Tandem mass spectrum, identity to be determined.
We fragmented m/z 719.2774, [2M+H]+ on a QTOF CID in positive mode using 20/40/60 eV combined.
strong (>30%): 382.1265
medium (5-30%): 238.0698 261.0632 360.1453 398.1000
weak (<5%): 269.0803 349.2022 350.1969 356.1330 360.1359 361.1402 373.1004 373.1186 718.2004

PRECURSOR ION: C38H43N2O12+
FORMULA: C19H21NO6
GROUPS: carboxylic acid; amide; benzene ring; morpholine; furan
SMILES: Cc1ccc(OCc2ccc(C(=O)N3CCOCC3C(=O)O)o2)c(C)c1
